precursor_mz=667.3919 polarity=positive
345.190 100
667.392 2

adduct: [2M+Na]+
formula: C16H26N4O3
instrument: Bruker timsTOF Pro 2
collision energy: 20 eV
ccs: 252.4
